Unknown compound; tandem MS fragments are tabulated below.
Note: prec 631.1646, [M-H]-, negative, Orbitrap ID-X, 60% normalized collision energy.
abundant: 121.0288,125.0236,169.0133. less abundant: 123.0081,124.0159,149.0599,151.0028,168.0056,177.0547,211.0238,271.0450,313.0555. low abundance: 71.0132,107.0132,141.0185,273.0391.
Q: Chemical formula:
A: C30H32O15
Q: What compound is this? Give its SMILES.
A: CC12CC3(O)OC(O1)C1(COC(=O)c4ccccc4)C3CC21OC1OC(COC(=O)c2cc(O)c(O)c(O)c2)C(O)C(O)C1O
Q: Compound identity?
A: galloylpaeoniflorin
Q: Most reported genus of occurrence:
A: Paeonia
